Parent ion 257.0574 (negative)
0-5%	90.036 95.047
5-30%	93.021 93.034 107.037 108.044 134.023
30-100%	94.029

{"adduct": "[M-H]-", "neutral_mass": "258.0641", "candidate_formulas": "C13H10N2O4 (+2.4 ppm), C10H17ClF2OS (-3.9 ppm), C10H14ClF3O2 (+4.8 ppm), C11H15FN2S2 (-5.4 ppm), C7H12F2N2O6 (-6.5 ppm); 31 CHNOPSFCl formulas within 10 ppm", "formula": "C13H10N2O4", "groups": "amide; benzene ring; pyridine", "smiles": "O=C(Nc1ccc2c(c1)OCO2)c1ccc(=O)[nH]c1", "name": "N-(1,3-dioxaindan-5-yl)-6-oxo-1,6-dihydropyridine-3-carboxamide", "instrument": "Bruker timsTOF Pro 2", "collision_energy": "40 eV", "ccs": "161.8"}
